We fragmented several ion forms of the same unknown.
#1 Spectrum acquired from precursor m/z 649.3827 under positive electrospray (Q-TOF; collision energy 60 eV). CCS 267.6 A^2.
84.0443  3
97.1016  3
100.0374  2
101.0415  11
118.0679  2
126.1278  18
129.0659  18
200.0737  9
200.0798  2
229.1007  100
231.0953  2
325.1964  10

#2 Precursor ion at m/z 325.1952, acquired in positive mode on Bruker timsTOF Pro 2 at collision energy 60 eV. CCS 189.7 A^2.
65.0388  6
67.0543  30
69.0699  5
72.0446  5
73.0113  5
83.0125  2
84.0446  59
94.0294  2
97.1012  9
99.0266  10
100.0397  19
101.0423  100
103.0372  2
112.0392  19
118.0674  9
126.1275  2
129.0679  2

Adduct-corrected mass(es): 324.1877 from 649.3827 as [2M+H]+; 324.1879 from 325.1952 as [M+H]+.
1. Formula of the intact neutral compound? C17H28N2O2S
2. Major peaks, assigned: from the [2M+H]+ precursor, 229.1007 C10H17N2O2S+, 200.0737 C9H14NO2S+, 129.0659 C5H9N2O2+, 126.1278 C8H16N+, 101.0415 C5H9S+
3. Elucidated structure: C1CCCCCC1N1CC(C(=O)NC2CCSCC2)CC1=O
